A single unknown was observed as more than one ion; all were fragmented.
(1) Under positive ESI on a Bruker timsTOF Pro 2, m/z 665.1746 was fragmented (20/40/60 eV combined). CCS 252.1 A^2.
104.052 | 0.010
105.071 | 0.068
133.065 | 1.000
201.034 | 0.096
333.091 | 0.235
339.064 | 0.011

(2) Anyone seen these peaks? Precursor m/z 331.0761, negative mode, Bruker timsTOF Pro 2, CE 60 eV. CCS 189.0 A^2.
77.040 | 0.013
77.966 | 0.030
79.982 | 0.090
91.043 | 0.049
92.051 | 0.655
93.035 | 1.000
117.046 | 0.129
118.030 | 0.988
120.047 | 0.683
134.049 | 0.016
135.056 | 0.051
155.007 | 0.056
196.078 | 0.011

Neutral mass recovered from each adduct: 332.0837 from 665.1746 as [2M+H]+; 332.0834 from 331.0761 as [M-H]-.
- Give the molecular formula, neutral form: C16H16N2O4S
- Key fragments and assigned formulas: from the [M-H]- precursor, 120.047 C7H6NO-; 118.030 C7H4NO-; 93.035 C6H5O-; 92.051 C6H6N-; 79.982 H2NO2S-
- What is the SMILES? NS(=O)(=O)c1ccc(C(=O)NC2CCOc3ccccc32)cc1
- Annotated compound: N-(3,4-dihydro-2H-1-benzopyran-4-yl)-4-sulfamoylbenzamide
